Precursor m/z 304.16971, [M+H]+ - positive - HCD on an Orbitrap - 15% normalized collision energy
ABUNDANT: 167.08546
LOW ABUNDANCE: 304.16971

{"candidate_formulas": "C21H21NO (+0.4 ppm), C11H19F2N7O (+1.7 ppm), C18H22FNO2 (-3.4 ppm), C9H24F2N5O2P (-3.7 ppm); 10 CHNOPSFCl formulas within 5 ppm", "formula": "C21H21NO", "fragments": "167.08546 C13H11+", "smiles": "COc1ccccc1CNC(c1ccccc1)c1ccccc1"}
